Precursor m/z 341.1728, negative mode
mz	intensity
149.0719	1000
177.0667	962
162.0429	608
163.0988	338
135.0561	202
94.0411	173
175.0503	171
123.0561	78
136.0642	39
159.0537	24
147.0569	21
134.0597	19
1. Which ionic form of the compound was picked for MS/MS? [M-H]-
2. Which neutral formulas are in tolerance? C17H22N6O2 (-1.0 ppm), C16H26N2O6 (+2.9 ppm), C13H30N2O6S (-7.0 ppm), C15H29F2O4P (+8.5 ppm); 42 CHNOPSFCl formulas within 10 ppm
3. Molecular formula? C17H22N6O2
4. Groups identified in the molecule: amide, piperazine, pyrimidine
5. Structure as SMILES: Cc1nc(C)c(CCC(=O)N2CCN(c3ncccn3)CC2)c(=O)[nH]1
6. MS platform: Bruker timsTOF Pro 2
7. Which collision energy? 40 eV
8. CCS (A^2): 261.1
